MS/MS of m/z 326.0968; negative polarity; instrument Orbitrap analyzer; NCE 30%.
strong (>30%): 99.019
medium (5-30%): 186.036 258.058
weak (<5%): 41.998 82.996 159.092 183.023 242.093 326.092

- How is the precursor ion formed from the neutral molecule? [M-H]-
- Possible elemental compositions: C17H17N3O2S (-0.2 ppm), C9H18F5N3O2S (+0.3 ppm), C8H19FN7O2PS (-0.6 ppm), C12H20F3N3S2 (-3.1 ppm), C11H19ClF5NO2 (+5.0 ppm); 28 CHNOPSFCl formulas within 5 ppm
- Determine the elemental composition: C17H17N3O2S
- Diagnostic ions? 41.998 = cyanate
- Rings/DBs: 11
- Inferred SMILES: N(CC(=O)NCCc1c[nH]c2ccccc12)C(=O)c1cccs1
